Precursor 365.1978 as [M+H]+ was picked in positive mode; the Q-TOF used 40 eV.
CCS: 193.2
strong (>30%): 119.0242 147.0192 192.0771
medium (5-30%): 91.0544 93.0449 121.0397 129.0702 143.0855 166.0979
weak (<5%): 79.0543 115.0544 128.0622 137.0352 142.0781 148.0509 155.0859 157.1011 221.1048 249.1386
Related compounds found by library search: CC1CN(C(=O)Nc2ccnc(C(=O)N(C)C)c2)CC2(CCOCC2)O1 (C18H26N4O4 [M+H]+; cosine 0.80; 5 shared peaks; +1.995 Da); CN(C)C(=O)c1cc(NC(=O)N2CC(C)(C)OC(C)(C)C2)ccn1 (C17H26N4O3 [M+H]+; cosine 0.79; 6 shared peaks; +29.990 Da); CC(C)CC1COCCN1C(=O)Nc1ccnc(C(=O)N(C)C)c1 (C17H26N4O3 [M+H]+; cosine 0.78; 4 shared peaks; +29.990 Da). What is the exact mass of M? 364.1899. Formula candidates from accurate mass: C14H24N10S (-0.2 ppm), C21H24N4O2 (+1.6 ppm), C11H25FN10OS (-3.4 ppm), C13H28F4N4OS (-4.0 ppm); 50 CHNOPSFCl formulas within 10 ppm. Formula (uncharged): C21H24N4O2. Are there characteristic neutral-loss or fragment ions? 91.0544 = benzyl/tropylium. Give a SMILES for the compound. CN(C)C(=O)c1cc(NC(=O)N2CC3(CCC3)C2c2ccccc2)ccn1.
